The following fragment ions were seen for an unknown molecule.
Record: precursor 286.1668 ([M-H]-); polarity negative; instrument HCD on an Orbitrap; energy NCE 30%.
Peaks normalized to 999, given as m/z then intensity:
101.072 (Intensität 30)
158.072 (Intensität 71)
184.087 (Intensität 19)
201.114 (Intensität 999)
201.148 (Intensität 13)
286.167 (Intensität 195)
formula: C15H21N5O
smiles: [nH]1cnc2c(N3CCN(C(=O)CN(C)C)CC3)cccc12
